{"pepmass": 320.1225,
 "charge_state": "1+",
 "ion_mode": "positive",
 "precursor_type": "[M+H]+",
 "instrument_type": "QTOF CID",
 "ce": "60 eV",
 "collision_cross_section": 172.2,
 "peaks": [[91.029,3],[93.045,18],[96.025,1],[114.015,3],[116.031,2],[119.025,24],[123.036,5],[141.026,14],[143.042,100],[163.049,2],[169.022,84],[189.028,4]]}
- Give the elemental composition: C13H16F3N3O3
- Index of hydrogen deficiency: 6
- Molecular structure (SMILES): COC(=O)C(C)(C)CNC(=O)Nc1ccc(C(F)(F)F)nc1
